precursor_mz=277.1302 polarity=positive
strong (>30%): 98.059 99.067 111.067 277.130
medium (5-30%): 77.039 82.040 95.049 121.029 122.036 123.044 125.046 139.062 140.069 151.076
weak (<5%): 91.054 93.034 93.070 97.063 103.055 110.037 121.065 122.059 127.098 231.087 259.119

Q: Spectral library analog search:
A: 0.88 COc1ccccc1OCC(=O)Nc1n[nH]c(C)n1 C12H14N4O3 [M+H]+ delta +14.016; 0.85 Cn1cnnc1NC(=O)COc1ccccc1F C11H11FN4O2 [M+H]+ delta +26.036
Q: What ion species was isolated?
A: [M+H]+
Q: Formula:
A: C13H16N4O3
Q: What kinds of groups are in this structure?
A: amide; benzene ring
Q: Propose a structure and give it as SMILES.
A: CCOc1ccccc1OCC(=O)Nc1n[nH]c(C)n1
Q: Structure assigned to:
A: 2-(2-ethoxyphenoxy)-N-(5-methyl-1H-1,2,4-triazol-3-yl)acetamide
Q: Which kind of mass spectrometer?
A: Bruker timsTOF Pro 2
Q: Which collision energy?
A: stepped 20/40/60 eV
Q: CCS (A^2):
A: 160.6
